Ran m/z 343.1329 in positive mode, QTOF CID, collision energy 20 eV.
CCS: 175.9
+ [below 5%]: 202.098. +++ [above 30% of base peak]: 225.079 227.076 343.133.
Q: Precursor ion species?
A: [M+H]+
Q: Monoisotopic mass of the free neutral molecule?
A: 342.1247
Q: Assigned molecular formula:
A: C18H19ClN4O
Q: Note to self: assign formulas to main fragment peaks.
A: 225.079 C11H14ClN2O+
Q: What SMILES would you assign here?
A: c1cccc2ncn(CCCNC(=O)NCc3ccccc3Cl)c12
